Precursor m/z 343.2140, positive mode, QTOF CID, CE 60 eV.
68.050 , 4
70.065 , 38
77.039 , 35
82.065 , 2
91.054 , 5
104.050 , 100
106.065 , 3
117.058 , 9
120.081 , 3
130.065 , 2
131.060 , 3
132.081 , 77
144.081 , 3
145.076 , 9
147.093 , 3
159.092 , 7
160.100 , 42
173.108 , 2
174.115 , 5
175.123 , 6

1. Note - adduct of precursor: [M+H]+
2. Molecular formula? C19H26N4O2
3. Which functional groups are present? amide, tertiary amine, aniline nitrogen, benzene ring, piperazine
4. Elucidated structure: Cc1noc(C)c1CNC(=O)CCN1CCN(c2ccccc2)CC1
